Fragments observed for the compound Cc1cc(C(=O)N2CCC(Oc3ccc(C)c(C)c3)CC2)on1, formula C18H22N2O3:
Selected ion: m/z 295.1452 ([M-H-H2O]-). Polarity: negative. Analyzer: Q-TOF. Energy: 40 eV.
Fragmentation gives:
mz = [151.052, 107.038, 108.046, 295.145, 135.032, 265.098, 247.087, 133.042, 277.135]
intensity = [1000, 783, 564, 141, 131, 108, 92, 87, 57]
annotation = ["C7H7N2O2-", "C6H5NO-", "C6H6NO-", "C18H19N2O2-", "C7H5NO2-", "C16H13N2O2-", "", "C7H5N2O-", ""]
Collision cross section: 173.4
